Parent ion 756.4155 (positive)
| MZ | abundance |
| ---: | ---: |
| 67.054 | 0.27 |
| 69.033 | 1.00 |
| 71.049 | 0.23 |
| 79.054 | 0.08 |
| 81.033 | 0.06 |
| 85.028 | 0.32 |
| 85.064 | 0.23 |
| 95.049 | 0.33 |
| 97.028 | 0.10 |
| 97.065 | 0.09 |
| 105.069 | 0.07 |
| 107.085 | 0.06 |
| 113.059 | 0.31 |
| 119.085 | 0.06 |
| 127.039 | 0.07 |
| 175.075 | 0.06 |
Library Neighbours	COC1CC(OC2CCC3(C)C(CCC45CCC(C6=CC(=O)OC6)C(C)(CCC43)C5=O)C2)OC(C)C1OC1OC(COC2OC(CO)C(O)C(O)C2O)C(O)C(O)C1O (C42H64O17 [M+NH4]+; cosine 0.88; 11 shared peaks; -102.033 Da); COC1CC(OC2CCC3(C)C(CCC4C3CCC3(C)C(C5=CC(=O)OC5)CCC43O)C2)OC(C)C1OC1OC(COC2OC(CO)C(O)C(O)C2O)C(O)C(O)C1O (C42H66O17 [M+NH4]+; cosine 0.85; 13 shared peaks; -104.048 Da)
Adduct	[M+NH4]+
Neutral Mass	738.3827
Formula	C38H58O14
Precursor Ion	C38H62NO14+
Fragments	113.059 C6H9O2+; 95.049 C6H7O+; 85.028 C4H5O2+; 69.033 C4H5O+; 67.054 C5H7+
Class	Steroids and steroid derivatives / Steroid lactones
Np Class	Terpenoids; Steroids; Cardenolides
Groups	ester; lactone; alcohol; methoxy; glycoside; steroid-type tetracycle
Smiles	C12(C)CCC3C(CCC4CC(OC5CC(OC)C(OC6OC(CO)C(O)C(O)C6O)C(C)O5)CCC43C)C1(O)CC(OC(C)=O)C2C1=CC(=O)OC1
Name	Urechitoxin
Reported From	Pentalinon luteum, Nerium oleander
Instrument	Orbitrap ID-X
Collision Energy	NCE 60
